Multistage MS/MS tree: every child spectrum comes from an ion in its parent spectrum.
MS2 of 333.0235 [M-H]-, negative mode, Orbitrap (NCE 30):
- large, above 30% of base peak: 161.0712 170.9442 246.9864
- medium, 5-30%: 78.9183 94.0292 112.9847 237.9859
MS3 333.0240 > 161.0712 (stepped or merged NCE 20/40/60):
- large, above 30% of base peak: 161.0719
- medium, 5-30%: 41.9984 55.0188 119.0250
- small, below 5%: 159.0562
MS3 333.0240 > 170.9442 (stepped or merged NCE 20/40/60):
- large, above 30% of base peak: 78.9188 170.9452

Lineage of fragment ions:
C15H14BrN2O2- -(C6H5BrO)-> C9H9N2O-
C15H14BrN2O2- -(C9H10N2O)-> C6H4BrO-
Q: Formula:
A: C15H15BrN2O2
Q: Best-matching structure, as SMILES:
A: CC(C)(Oc1ccc(Br)cc1)C(=O)Nc1cccnc1
